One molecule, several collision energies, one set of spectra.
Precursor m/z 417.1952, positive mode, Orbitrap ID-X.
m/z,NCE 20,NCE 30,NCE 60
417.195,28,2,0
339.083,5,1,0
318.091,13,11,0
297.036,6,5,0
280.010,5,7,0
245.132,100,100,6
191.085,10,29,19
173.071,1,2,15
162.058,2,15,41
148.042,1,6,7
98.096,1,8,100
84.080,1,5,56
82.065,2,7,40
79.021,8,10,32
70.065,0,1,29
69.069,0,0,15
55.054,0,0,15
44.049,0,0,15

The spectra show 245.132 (C11H21N2O2S+) as the strongest signal at low energy, with 98.096 (C6H12N+) taking its place at high energy.
ADDUCT: [M+H]+
FRAGMENTS: 318.091 C15H16N3O3S+; 245.132 C11H21N2O2S+; 191.085 C7H15N2O2S+; 173.071 C10H9N2O+; 162.058 C6H12NO2S+; 98.096 C6H12N+; 84.080 C5H10N+; 82.065 C5H8N+
FORMULA: C21H28N4O3S
NAME: 1-[(3-{[(6-phenylpyridazin-3-yl)oxy]methyl}pyrrolidin-1-yl)sulfonyl]azepane
SMILES: O=S(=O)(N1CCCCCC1)N1CCC(COc2ccc(-c3ccccc3)nn2)C1
